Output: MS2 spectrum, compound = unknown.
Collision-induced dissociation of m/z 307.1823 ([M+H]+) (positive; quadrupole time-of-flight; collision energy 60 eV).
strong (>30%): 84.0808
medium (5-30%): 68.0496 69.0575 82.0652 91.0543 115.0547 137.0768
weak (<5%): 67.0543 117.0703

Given [M+H]+, one obtains M = 307.1823 - 1.0073 = 306.1750 Da.
Mass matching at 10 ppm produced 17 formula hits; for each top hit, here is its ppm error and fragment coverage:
C17H23FN2O2 +2.2 ppm, 100%
C17H26N2OS -5.1 ppm, 96%
C20H22N2O +5.9 ppm, 96%
The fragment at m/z 137.0768 argues against C20H22N2O, since only C17H23FN2O2 gives a fit, namely C9H10F+.
Fragment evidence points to C17H23FN2O2; deviation +2.2 ppm, 7 rings plus double bonds.
Interpretation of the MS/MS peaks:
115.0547 C9H7+, loss of C8H17FN2O2
91.0543 C7H7+, loss of C10H17FN2O2; benzyl/tropylium
84.0808 C5H10N+, loss of C12H14FNO2
82.0652 C5H8N+, loss of C12H16FNO2
68.0496 C4H6N+, loss of C13H18FNO2
The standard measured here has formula C17H23FN2O2 and structure O=C(NCCc1ccc(F)cc1C)C1(C)CCN(C(C)=O)C1.
